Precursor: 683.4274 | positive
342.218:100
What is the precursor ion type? [2M+H]+. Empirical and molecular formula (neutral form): C20H27N3O2. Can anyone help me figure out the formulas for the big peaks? 342.218 C20H28N3O2+. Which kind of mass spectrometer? Bruker timsTOF Pro 2. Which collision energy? 20 eV. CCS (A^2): 258.3.
